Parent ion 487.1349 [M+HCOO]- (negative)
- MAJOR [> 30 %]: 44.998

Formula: C20H24F2N2O5S
Rdbe: 9
Smiles: CC1OC2(CC3CCC(C2)N3C(=O)c2ccccc2S(=O)(=O)C(F)F)CN(C)C1=O
Instrument: Orbitrap ID-X
Collision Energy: NCE 60
